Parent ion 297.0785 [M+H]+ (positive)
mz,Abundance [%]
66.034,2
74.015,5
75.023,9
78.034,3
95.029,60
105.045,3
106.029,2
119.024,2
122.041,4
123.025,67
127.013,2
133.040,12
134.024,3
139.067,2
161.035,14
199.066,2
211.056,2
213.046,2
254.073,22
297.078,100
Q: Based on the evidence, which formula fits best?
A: C15H9FN4O2
Q: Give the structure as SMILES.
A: Cc1noc2ncc(-c3nnc(-c4ccc(F)cc4)o3)cc12
Q: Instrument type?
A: Bruker timsTOF Pro 2
Q: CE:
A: 20/40/60 eV combined
Q: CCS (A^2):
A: 169.0
